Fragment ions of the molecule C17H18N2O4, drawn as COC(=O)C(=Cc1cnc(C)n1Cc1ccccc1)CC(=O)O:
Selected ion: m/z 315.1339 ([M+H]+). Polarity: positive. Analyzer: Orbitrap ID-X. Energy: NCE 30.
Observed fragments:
# 30-100%
91.054 [C7H7+], 179.081 [C9H11N2O2+]
# 5-30%
207.076 [C10H11N2O3+], 255.113 [C15H15N2O2+], 269.128 [C16H17N2O2+], 315.134 [C17H19N2O4+]
# 0-5%
209.107 [C14H13N2+], 283.108 [C16H15N2O3+]
